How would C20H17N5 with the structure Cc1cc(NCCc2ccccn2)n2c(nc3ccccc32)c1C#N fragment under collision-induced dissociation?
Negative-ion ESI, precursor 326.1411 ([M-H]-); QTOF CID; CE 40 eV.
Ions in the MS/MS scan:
mz	Rel. Int.	label
233.084	100	C14H9N4-
92.051	76	C6H6N-
156.056	65
221.083	63	C13H9N4-
234.090	51	C14H10N4-
206.072	13	C13H8N3-
193.065	11	C12H7N3-
Ion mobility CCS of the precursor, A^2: 181.7
